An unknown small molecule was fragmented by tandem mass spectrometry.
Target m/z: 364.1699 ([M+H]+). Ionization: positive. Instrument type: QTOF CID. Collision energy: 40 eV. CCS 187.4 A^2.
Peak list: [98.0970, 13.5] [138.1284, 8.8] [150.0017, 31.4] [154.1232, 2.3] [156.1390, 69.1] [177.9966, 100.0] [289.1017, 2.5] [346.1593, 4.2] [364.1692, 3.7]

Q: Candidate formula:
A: C18H25N3O3S
Q: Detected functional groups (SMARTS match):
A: amide; alcohol; tertiary amine; piperidine; furan; thiazole
Q: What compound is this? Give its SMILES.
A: c1(C(=O)N(C)CC2CCN(CC(C)O)CC2)cnc(-c2ccco2)s1
